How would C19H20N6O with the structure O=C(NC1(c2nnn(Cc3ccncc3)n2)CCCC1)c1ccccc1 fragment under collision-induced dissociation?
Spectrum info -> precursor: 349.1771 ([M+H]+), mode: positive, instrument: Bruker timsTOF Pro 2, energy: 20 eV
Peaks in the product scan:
80.0492 8 C5H6N+
92.0495 5 C6H6N+
94.0657 7 C6H8N+
104.0498 7 C7H6N+
105.0340 41 C7H5O+
122.0608 12 C7H8NO+
130.0652 6 C9H8N+
134.0717 28 C7H8N3+
172.1118 20 C12H14N+
188.1072 47 C12H14NO+
200.1101 42
201.1151 100
228.1244 31 C12H14N5+
238.0973 15
321.1706 78
349.1774 11 C19H21N6O+
CCS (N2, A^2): 188.0
